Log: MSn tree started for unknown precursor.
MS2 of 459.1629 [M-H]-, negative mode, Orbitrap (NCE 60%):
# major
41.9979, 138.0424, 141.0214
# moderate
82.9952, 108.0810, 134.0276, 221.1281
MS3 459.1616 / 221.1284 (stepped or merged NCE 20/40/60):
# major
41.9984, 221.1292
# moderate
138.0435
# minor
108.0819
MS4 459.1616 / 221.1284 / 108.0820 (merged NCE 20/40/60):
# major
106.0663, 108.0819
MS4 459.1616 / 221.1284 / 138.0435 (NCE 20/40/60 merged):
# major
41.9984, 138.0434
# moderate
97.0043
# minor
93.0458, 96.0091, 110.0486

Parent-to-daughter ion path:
C23H28ClN4O2S-, minus C11H11ClN2S gives C12H17N2O2-, minus C5H7NO2 gives C7H10N-
C23H28ClN4O2S-, minus C11H11ClN2S gives C12H17N2O2-, minus C6H11 gives C6H6N2O2-
FORMULA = C23H29ClN4O2S
SMILES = C1CCC(CC(NC(=O)c2ccc(CNc3cc(Cl)cnc3C)s2)C(=O)NC2CC2)C1
